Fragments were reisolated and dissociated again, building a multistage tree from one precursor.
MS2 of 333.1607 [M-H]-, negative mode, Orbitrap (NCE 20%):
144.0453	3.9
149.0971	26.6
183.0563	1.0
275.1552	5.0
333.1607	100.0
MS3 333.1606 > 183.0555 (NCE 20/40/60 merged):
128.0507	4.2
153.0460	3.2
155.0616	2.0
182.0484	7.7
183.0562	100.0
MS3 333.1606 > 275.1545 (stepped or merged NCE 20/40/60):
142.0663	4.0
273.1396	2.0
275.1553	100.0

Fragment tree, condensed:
C21H21N2O2- -(C10H14O)-> C11H7N2O-
C21H21N2O2- -(C2H2O2)-> C19H19N2-
- What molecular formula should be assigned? C21H22N2O2
- Annotated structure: Cc1ccc(C(C)C)c(OCC(=O)Nc2cccc3ncccc23)c1
